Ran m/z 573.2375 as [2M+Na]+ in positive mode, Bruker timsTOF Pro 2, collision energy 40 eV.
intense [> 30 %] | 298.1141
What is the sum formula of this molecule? C12H16F3N3O
Which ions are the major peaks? 298.1141 C12H16F3N3NaO+
